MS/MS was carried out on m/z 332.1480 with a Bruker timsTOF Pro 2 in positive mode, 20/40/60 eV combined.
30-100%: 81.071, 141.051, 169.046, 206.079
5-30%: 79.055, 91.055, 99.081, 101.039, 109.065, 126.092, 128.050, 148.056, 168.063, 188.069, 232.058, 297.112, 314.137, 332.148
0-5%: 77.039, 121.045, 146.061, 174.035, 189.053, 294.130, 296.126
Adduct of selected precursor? [M+H]+. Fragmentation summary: 314.137 C16H19F3NO2+; 206.079 C9H11F3NO+; 169.046 C9H7F2O+; 141.051 C8H7F2+; 81.071 C6H9+. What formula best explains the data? C16H20F3NO3. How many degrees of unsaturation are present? 6. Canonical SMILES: N(C(=O)C1(O)CCCCC1)C(CO)c1ccccc1C(F)(F)F.
